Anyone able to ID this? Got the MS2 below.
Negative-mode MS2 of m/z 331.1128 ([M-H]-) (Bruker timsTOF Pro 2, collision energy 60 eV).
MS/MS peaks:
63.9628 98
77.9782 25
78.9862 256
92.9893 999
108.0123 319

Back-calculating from [M-H]-, 331.1128 + 1.0073 yields a neutral mass of 332.1201 Da.
Of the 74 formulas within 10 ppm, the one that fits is C17H20N2O3S (+1.8 ppm, RDBE 9).
My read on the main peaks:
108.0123 C2H6NO2S-, loss of C15H13NO
92.9893 CH3NO2S-, loss of C16H16NO
78.9862 CH3O2S-, loss of C16H16N2O
63.9628 O2S-, loss of C17H19N2O
Possible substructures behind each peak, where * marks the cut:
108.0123 *CS(=O)(=O)NC
92.9893 *S(=O)(=O)NC
78.9862 *CS(*)(=O)=O
ID: CNS(=O)(=O)CC(=O)NCc1ccc(-c2cccc(C)c2)cc1  FORMULA: C17H20N2O3S
